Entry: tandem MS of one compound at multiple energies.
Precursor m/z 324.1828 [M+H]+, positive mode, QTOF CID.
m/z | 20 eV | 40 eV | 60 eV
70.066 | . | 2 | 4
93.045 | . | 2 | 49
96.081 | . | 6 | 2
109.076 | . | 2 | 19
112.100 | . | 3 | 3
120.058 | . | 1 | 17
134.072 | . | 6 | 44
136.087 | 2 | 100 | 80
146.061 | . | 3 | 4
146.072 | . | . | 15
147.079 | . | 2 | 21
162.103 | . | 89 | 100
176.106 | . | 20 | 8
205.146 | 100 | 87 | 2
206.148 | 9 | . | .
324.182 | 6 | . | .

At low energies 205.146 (C11H17N4+) dominates the spectrum; 162.103 (C9H12N3+) does so at high energies.
Formula	C18H21N5O
Name	2-{1-[4-(3-methylpyrazin-2-yl)piperazin-1-yl]ethyl}-1,3-benzoxazole
Smiles	Cc1nccnc1N1CCN(C(C)c2nc3ccccc3o2)CC1
